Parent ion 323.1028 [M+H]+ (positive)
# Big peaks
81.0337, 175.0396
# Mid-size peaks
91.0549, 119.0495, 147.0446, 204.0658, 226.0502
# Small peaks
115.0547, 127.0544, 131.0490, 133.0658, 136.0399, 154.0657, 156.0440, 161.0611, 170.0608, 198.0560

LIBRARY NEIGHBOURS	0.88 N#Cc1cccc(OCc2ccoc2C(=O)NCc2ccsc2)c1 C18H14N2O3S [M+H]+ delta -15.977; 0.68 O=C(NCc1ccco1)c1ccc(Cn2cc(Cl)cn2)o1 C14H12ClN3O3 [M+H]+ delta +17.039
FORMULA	C18H14N2O4
SMILES	N#Cc1cccc(OCc2ccoc2C(=O)NCc2ccco2)c1
INSTRUMENT	Bruker timsTOF Pro 2
COLLISION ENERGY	20/40/60 eV combined
CCS	180.7
